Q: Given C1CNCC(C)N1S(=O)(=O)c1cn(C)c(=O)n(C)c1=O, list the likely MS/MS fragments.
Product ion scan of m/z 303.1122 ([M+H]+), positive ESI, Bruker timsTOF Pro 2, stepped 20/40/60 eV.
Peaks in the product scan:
s, > 30 %: 303.113 85.076. m, 5–30 %: 141.066 99.092 163.054 203.013 95.061 70.065.
Ion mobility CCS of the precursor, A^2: 167.4
